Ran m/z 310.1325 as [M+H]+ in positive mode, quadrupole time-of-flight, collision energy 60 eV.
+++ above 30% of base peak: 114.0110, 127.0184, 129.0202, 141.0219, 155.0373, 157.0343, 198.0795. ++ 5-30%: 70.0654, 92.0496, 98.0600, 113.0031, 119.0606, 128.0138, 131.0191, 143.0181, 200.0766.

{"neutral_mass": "309.1244", "formula": "C15H20ClN3O2", "fragments": "198.0795 C9H13ClN3+, 155.0373 C7H8ClN2+, 141.0219 C6H6ClN2+, 129.0202 C5H6ClN2+, 114.0110 C5H5ClN+", "smiles": "O=C(N1CCN(c2ccncc2Cl)CC1)C1(O)CCCC1"}
